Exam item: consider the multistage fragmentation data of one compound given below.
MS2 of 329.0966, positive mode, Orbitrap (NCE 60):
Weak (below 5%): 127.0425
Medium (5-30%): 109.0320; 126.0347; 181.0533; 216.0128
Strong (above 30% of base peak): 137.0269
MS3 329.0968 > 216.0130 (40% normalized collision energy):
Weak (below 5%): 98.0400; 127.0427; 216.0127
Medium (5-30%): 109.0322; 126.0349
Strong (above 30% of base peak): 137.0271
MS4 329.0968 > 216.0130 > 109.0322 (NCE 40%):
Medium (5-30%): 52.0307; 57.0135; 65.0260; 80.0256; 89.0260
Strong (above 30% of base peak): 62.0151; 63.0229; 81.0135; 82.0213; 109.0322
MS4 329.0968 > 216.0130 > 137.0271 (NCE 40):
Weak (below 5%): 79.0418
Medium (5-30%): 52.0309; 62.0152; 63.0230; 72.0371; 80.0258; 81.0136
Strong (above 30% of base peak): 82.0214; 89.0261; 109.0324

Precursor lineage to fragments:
C14H18FN2O4S+ -(C6H11NO)-> C8H7FNO3S+ -(C2H3O3S)-> C6H4FN+
C14H18FN2O4S+ -(C6H11NO)-> C8H7FNO3S+ -(CH3O2S)-> C7H4FNO+
{"adduct": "[M+H]+", "formula": "C14H17FN2O4S", "smiles": "CS(=O)(=O)Nc1cc(C(=O)N2CCOCC23CC3)ccc1F"}
